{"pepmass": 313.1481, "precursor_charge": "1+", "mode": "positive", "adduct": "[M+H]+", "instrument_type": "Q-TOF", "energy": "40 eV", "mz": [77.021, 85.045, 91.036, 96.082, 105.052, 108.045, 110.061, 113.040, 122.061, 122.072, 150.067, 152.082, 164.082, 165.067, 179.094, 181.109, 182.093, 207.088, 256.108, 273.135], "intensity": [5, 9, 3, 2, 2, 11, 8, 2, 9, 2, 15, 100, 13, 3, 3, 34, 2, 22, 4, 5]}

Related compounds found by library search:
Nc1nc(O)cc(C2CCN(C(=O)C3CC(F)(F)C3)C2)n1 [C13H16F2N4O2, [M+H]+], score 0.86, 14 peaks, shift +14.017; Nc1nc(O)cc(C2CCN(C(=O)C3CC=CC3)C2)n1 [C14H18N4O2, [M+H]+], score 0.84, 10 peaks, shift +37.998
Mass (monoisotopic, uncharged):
312.1398
What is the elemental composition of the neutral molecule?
C14H18F2N4O2
Which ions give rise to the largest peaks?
207.088 C9H11N4O2+, 181.109 C8H13N4O+, 164.082 C8H10N3O+, 150.067 C7H8N3O+, 108.045 C6H6NO+
Rings/DBs:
7
Contained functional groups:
amide; pyrrolidine; pyrimidine
Write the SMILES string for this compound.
Nc1nc(O)cc(C2CCN(C(=O)CC3CC(F)(F)C3)C2)n1
Name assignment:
1-[3-(2-amino-6-hydroxypyrimidin-4-yl)pyrrolidin-1-yl]-2-(3,3-difluorocyclobutyl)ethan-1-one
